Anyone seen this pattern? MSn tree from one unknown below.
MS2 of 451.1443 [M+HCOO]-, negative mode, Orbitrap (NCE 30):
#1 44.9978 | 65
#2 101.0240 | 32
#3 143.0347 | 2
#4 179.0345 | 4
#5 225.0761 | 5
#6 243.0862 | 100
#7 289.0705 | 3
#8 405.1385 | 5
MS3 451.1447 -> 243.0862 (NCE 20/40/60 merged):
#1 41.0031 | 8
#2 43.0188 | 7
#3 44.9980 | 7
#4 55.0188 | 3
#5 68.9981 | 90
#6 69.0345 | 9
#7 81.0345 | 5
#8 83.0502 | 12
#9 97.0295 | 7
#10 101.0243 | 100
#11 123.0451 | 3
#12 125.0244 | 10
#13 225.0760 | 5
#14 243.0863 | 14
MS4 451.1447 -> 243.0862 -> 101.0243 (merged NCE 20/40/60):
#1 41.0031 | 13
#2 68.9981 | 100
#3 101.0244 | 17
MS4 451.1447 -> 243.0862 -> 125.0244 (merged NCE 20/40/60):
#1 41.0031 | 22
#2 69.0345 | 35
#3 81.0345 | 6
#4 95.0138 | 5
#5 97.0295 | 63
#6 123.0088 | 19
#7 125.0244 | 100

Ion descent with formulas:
C18H27O13- -(C7H12O7)-> C11H15O6- -(C7H10O3)-> C4H5O3-
C18H27O13- -(C7H12O7)-> C11H15O6- -(C5H10O3)-> C6H5O3-
What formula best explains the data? C17H26O11
What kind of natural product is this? Terpenoids > Monoterpenoids > Iridoids monoterpenoids
Translate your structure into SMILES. COC(=O)C1=COC(OC2OC(CO)C(O)C(O)C2O)C2C1C(O)CC2(C)O
Name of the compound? Shanzhiside methyl ester
From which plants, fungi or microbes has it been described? Barleria lupulina, Lamium amplexicaule, Phlomoides rotata and others
